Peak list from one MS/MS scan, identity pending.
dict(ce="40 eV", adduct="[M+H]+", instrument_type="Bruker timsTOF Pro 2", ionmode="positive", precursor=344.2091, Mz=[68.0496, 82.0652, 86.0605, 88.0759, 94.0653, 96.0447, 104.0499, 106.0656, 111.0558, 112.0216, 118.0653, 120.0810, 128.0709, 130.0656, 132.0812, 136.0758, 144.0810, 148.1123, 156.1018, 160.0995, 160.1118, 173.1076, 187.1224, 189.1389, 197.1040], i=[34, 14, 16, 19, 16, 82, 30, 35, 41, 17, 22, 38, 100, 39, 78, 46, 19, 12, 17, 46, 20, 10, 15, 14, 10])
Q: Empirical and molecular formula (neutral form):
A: C18H25N5O2
Q: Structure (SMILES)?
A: CCC1CN(c2ccccc2)CCN1C(=O)c1cn(CCOC)nn1
